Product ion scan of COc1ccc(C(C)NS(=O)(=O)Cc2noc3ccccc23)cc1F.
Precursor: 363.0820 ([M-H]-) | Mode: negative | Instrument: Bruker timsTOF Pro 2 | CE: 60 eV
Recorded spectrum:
Strong (> 30 %): m/z 110.0171 / 118.0300 / 125.0405
Medium (5–30 %): m/z 63.9629 / 64.9704 / 93.0351 / 105.0338 / 106.0425 / 117.0350 / 132.0459 / 136.0204 / 137.0410
Collision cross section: 179.2
